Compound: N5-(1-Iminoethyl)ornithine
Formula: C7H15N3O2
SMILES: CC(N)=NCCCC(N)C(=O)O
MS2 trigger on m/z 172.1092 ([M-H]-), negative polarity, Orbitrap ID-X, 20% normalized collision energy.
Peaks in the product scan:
[172.109,100.0%] C7H14N3O2-; [113.072,8.7%] C5H9N2O-; [131.082,7.6%]; [57.045,6.1%] C2H5N2-; [114.056,2.7%] C5H8NO2-
